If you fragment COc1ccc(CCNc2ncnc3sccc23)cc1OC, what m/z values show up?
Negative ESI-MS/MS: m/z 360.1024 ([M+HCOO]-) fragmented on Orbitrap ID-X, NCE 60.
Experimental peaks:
**LESS ABUNDANT** 121.029	150.012
**ABUNDANT** 44.998	136.052
